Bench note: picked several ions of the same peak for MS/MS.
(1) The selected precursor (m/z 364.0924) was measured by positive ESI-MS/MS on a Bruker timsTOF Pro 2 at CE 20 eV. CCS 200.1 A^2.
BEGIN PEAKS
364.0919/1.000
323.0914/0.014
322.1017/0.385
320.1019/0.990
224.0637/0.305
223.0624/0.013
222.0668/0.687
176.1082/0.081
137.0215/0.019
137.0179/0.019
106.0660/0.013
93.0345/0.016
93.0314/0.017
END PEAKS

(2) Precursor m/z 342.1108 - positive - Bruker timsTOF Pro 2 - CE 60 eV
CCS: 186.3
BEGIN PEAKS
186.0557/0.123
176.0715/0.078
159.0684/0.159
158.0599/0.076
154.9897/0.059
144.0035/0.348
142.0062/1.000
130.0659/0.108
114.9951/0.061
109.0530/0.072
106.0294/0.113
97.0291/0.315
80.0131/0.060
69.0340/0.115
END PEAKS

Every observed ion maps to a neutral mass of 341.1032 from 364.0924 as [M+Na]+, 341.1035 from 342.1108 as [M+H]+.
{"formula": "C16H20ClNO5", "fragments": "from the [M+Na]+ precursor, 320.1019 C15H20ClNNaO3+, 222.0668 C10H14ClNNaO+, 176.1082 C11H14NO+", "name": "2-{[3-chloro-4-(2-methylpropoxy)phenyl]carbamoyl}oxolane-2-carboxylic acid", "smiles": "C1COC(C(=O)O)(C(=O)Nc2ccc(OCC(C)C)c(Cl)c2)C1"}
